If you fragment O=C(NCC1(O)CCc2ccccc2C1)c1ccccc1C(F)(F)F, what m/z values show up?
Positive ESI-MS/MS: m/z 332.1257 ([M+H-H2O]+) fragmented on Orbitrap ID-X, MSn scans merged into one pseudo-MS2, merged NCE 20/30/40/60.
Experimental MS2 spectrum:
+++ (30-100%): 128.062 [C10H8+] / 143.085 [C11H11+] | ++ (5-30%): 78.046 [C6H6+] / 91.054 [C7H7+] / 102.046 [C8H6+] / 115.054 [C9H7+] / 127.054 [C10H7+] / 145.026 [C7H4F3+] / 145.065 [C10H9O+] / 173.021 [C8H4F3O+] | + (0-5%): 65.039 [C5H5+] / 77.038 [C6H5+] / 95.049 / 141.070 [C11H9+] / 332.125 [C19H17F3NO+]
